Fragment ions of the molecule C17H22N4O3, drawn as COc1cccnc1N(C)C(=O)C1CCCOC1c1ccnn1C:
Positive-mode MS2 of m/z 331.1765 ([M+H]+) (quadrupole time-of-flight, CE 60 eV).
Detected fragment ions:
[77.0389,11] "C6H5+"
[78.0341,100] "C5H4N+"
[80.0498,21] "C5H6N+"
[92.0499,9] "C6H6N+"
[93.0577,12] "C6H7N+"
[94.0655,21] "C6H8N+"
[95.0370,9]
[95.0606,35] "C5H7N2+"
[96.0446,21] "C5H6NO+"
[105.0451,18] "C6H5N2+"
[106.0655,11] "C7H8N+"
[119.0610,21] "C7H7N2+"
[121.0765,37] "C7H9N2+"
[123.0556,10] "C6H7N2O+"
[124.0635,38] "C6H8N2O+"
[131.0609,12] "C8H7N2+"
[132.0685,16] "C8H8N2+"
[133.0761,11] "C8H9N2+"
[139.0869,11] "C7H11N2O+"
[150.0429,12] "C7H6N2O2+"
Collision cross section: 175.1
